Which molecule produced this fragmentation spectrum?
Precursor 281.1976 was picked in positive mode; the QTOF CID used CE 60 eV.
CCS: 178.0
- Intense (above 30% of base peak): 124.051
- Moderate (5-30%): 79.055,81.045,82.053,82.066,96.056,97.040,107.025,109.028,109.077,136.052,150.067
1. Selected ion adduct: [M+H]+
2. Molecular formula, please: C14H24N4O2
3. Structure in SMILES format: CC(C)c1nn(C)cc1NC(=O)NC1CC(CCO)C1
4. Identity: 3-[3-(2-hydroxyethyl)cyclobutyl]-1-[1-methyl-3-(propan-2-yl)-1H-pyrazol-4-yl]urea
